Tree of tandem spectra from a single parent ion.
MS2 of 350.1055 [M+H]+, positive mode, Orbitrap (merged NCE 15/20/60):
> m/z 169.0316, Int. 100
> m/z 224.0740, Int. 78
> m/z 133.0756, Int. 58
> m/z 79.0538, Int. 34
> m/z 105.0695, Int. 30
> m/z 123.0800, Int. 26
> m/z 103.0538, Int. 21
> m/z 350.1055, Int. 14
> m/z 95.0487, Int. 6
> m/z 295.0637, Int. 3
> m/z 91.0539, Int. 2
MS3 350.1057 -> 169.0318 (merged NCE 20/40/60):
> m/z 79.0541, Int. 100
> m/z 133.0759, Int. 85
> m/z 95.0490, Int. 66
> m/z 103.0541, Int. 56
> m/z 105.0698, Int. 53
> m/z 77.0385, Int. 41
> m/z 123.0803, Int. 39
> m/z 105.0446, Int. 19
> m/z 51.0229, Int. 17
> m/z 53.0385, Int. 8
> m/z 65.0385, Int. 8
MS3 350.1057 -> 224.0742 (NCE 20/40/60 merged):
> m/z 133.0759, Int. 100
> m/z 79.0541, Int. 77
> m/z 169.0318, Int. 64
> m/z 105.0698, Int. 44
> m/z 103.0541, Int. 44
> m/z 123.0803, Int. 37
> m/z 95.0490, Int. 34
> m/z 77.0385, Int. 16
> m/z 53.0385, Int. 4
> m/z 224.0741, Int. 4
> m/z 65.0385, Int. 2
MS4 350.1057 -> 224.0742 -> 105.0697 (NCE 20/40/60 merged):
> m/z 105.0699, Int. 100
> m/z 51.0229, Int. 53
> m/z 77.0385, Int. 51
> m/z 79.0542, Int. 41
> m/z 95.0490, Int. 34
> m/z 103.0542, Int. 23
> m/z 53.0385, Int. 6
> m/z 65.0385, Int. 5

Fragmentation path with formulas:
C17H20NO5S+ -(C9H11NO3)-> C8H9O2S+
C17H20NO5S+ -(C6H6O3)-> C11H14NO2S+ -(C3H5NO2S)-> C8H9+
Formula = C17H19NO5S
Smiles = CCc1ccc(S(=O)(=O)N2CC(Oc3cc(C)oc(=O)c3)C2)cc1
